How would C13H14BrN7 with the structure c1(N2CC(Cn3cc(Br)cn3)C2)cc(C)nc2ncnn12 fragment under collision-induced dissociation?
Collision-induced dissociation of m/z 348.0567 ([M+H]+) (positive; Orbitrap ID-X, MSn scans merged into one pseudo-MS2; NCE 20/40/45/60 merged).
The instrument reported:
- +++, >30%: 162.077, 198.986, 202.109, 348.056
- ++, 5-30%: 55.029, 67.029, 68.024, 79.029, 119.060, 120.068, 158.955, 175.098
